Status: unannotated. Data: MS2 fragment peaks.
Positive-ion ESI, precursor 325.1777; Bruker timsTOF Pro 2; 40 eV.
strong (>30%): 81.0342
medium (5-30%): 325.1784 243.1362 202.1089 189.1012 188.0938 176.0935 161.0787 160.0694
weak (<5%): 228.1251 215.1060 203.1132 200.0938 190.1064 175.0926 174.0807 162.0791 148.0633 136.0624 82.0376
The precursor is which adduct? [M+H]+
Which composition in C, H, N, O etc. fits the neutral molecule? C17H20N6O
Connectivity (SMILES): c1coc(CN2CCN(c3ncnc4c3ncn4C3CC3)CC2)c1
